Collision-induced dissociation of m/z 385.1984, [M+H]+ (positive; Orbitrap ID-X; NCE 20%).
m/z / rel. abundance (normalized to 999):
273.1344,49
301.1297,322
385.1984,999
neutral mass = 384.1910
formula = C19H24N6O3
fragments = 273.1344 C14H17N4O2+
smiles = CCn1c(N2CCC(c3nc(C(C)C)no3)CC2)nc2cc(C(=O)O)cnc21
